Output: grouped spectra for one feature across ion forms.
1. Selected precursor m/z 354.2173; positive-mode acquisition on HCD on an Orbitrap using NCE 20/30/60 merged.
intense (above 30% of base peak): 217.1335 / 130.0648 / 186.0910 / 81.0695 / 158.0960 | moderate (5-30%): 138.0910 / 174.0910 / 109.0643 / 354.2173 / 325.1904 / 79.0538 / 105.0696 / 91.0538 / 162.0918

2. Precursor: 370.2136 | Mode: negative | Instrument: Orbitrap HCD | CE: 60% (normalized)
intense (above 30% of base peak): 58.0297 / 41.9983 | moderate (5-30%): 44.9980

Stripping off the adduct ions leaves 371.2206 from 354.2173 as [M+H-H2O]+, 371.2209 from 370.2136 as [M-H]-.
Which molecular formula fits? C21H29N3O3
Formula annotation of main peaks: from the [M-H]- precursor, 58.0297 C2H4NO-; 41.9983 CNO-
Give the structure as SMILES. CC(=O)NCC12CC(C(=O)NCCc3ccccc3)(C1)C1(CCNCC1)O2
